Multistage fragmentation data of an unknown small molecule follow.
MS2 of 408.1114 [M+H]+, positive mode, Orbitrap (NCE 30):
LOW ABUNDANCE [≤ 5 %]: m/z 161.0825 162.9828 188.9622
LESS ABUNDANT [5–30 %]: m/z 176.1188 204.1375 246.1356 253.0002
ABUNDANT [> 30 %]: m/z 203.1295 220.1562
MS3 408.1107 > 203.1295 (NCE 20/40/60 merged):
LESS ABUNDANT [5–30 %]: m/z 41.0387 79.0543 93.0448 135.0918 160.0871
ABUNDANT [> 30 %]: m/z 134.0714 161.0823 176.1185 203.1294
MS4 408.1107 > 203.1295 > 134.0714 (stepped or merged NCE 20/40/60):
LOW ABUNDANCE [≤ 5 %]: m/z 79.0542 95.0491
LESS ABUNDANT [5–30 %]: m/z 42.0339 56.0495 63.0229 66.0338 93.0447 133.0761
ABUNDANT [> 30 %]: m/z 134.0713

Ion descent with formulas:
C17H20Cl2N7O+ -(C6H5Cl2N3O)-> C11H15N4+
Q: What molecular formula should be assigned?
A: C17H19Cl2N7O
Q: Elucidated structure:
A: n1c(Cl)cc(NC(=O)NNc2cc(C(C)C)c3c(C)nn(C)c3n2)cc1Cl
